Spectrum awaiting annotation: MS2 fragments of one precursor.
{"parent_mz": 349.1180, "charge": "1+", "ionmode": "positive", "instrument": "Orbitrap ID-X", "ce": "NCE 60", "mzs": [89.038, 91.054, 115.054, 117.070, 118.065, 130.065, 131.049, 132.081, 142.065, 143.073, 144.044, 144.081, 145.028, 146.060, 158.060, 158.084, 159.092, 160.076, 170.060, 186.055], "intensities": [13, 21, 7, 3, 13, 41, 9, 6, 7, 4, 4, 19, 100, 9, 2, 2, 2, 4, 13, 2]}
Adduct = [M+H]+
Formula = C20H16N2O4
Smiles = c1cccc2oc(C(=O)NC(Cc3c[nH]c4ccccc34)C(=O)O)cc12
